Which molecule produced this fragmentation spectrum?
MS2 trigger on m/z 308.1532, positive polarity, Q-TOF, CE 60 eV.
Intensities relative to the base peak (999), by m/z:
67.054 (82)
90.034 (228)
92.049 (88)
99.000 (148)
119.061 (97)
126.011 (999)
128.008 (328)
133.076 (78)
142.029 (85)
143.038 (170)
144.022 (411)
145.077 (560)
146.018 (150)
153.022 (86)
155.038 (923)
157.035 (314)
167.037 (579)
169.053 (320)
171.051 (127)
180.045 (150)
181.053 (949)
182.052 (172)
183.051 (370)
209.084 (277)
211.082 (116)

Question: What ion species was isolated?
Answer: [M+H]+
Question: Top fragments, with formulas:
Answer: 209.084 C11H14ClN2+, 181.053 C9H10ClN2+, 169.053 C8H10ClN2+, 167.037 C8H8ClN2+, 155.038 C7H8ClN2+, 145.077 C9H9N2+, 126.011 C6H5ClN+, 90.034 C6H4N+
Question: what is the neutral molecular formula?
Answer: C16H22ClN3O
Question: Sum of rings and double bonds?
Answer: 7
Question: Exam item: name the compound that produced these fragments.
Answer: 1-(3-chloro-4-methylpyridin-2-yl)-N-(cyclopropylmethyl)piperidine-3-carboxamide
Question: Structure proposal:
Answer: Cc1ccnc(N2CCCC(C(=O)NCC3CC3)C2)c1Cl
